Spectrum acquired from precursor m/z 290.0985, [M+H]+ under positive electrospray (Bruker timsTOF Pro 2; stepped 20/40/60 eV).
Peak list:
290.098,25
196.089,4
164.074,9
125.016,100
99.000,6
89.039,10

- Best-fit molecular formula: C13H20ClNO2S
- Structure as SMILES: CCN(Cc1ccccc1Cl)C(C)CS(C)(=O)=O
